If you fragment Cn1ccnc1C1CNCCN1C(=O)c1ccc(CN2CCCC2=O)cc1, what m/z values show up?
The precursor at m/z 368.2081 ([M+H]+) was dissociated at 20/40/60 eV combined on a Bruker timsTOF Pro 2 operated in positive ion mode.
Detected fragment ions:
83.0611	8	C4H7N2+
89.0390	5	C7H5+
91.0547	3	C7H7+
97.0766	14	C5H9N2+
124.0875	3	C6H10N3+
160.0764	9	C10H10NO+
174.0921	10	C11H12NO+
202.0872	57	C12H12NO2+
245.1297	8	C14H17N2O2+
286.1562	17	C16H20N3O2+
350.1983	4	C20H24N5O+
368.2089	100	C20H26N5O2+
Ion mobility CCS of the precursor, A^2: 195.7
